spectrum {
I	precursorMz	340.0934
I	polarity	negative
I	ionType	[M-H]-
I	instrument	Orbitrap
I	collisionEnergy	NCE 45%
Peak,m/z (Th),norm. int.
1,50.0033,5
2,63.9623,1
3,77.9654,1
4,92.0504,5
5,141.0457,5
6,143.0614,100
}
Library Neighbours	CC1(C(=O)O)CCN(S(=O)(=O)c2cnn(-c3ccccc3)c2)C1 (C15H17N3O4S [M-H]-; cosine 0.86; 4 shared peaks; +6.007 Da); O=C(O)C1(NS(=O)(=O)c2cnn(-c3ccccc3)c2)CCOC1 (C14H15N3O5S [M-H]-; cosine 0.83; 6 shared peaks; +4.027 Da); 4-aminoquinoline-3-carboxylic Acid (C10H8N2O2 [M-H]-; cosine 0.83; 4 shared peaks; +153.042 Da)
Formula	C15H17F2N3O2S
Smiles	O=S(=O)(NC1CCC(F)(F)CC1)c1cnn(-c2ccccc2)c1
